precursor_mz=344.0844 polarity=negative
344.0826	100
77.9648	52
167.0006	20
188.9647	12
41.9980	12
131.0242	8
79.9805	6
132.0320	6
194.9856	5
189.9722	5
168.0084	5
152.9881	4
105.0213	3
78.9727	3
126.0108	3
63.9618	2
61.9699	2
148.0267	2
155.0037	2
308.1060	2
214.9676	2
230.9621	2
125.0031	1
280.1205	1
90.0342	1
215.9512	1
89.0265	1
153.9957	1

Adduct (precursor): [M-H]-
Assigned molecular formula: C14H20ClN3O3S
Note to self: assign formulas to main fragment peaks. 79.9805 H2NO2S-; 78.9727 HNO2S-; 77.9648 NO2S-; 41.9980 CNO-
Structure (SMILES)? O=S(N)(=O)c1cc(C(=O)NN2C(C)CCCC2C)ccc1Cl
Which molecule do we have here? clopamide
Which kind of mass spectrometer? Orbitrap ID-X
Energy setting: NCE 20/45/60 merged
